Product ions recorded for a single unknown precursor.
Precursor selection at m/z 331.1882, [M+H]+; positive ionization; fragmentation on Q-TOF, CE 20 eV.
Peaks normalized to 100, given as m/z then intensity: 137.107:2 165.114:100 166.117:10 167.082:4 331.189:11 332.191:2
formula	C16H22N6O2
smiles	CC(=O)NCc1cc(OC2CCN(Cc3cn(C)nn3)C2)ccn1
